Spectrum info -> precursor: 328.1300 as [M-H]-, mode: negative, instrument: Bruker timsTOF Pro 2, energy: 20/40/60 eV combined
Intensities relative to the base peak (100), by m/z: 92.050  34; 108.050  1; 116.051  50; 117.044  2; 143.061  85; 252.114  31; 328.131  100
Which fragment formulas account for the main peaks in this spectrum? 252.114 C15H14N3O-, 143.061 C9H7N2-, 92.050 C6H6N-. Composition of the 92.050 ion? C6H6N-. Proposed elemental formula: C17H19N3O4. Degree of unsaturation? 10. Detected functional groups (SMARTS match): carboxylic acid; amide; methoxy; benzene ring; pyrrolidine; pyrazole. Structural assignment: COC1CN(C(=O)c2ccn(-c3ccccc3)n2)C(C)(C(=O)O)C1.
